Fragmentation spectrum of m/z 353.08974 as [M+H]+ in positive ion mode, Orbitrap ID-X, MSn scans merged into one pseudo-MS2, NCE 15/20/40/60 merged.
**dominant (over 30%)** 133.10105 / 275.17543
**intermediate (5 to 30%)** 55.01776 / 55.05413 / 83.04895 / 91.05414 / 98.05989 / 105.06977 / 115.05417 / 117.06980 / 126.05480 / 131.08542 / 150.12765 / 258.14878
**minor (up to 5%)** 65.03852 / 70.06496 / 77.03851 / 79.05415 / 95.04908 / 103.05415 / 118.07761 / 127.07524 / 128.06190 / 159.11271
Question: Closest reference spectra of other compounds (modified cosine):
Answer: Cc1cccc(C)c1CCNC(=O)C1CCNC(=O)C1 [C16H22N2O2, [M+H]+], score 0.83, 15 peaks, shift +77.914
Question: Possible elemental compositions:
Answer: C16H17ClN2O5 (-0.4 ppm), C12H13ClF4N6 (-0.5 ppm), C9H16F4N4O4S (-1.1 ppm), C10H18F2O11 (+2.1 ppm), C13H18ClFN2O6 (-3.6 ppm); 62 CHNOPSFCl formulas within 5 ppm
Question: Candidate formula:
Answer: C16H17ClN2O5
Question: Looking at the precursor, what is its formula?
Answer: C16H18ClN2O5+
Question: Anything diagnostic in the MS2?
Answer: 77.03851 = phenyl
Question: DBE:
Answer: 9
Question: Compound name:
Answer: 6-CHLORO-3-(2-{1,4-DIOXA-8-AZASPIRO[4.5]DECAN-8-YL}-2-OXOETHYL)-2,3-DIHYDRO-1,3-BENZOXAZOL-2-ONE
Question: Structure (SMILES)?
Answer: C(=O)(Cn1c(=O)oc2cc(Cl)ccc21)N1CCC2(CC1)OCCO2
